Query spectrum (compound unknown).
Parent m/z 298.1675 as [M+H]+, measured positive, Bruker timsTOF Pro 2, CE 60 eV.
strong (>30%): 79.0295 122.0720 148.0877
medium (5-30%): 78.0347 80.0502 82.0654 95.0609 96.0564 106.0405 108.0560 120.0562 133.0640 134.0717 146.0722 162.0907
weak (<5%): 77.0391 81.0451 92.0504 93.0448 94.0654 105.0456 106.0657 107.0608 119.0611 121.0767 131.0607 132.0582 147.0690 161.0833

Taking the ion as [M+H]+, the neutral mass is 298.1675 - 1.0073 = 297.1602 Da.
Formula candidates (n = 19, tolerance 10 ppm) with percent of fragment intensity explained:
C13H20FN5O2 +0.4 ppm, 100%
C16H19N5O +4.3 ppm, 100%
C13H23N5OS -7.1 ppm, 100%
Fragment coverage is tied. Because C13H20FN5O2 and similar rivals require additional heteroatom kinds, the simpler C16H19N5O is chosen (+4.3 ppm; RDBE 10).
Major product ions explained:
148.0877 C8H10N3+, loss of C8H10N2O
134.0717 C7H8N3+, loss of C9H12N2O
122.0720 C6H8N3+, loss of C10H12N2O
120.0562 C6H6N3+, loss of C10H14N2O
96.0564 C4H6N3+, loss of C12H14N2O
95.0609 C5H7N2+, loss of C11H13N3O
80.0502 C5H6N+, loss of C11H14N4O
79.0295 C4H3N2+, loss of C12H17N3O
78.0347 C5H4N+, loss of C11H16N4O
Substructures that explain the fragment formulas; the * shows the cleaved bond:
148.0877 *CCN(CC*)c1ncccn1
96.0564 *N(*)c1ncccn1
95.0609 *CN1CCN(*)CC1
79.0295 *c1ncccn1
Hence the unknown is O=C(CN1CCN(c2ncccn2)CC1)Nc1ccccc1, corresponding to C16H19N5O.
